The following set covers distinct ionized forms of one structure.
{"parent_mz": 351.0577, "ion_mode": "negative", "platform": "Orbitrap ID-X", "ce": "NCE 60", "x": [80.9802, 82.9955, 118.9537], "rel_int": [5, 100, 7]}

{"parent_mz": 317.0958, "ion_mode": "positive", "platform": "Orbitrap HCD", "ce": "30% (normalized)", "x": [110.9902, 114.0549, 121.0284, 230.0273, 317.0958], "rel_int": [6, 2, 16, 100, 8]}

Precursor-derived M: 316.0883 from 351.0577 as [M+Cl]-; 316.0885 from 317.0958 as [M+H]+.
- Predicted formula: C16H16N2O3S
- Major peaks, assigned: from the [M+Cl]- precursor, 82.9955 C4H3S-, 80.9802 C4HS-
- 2D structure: O=C(Nc1ccc(C(=O)N2CCOCC2)cc1)c1cccs1
- What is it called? N-[4-(4-morpholinylcarbonyl)phenyl]-2-thiophenecarboxamide
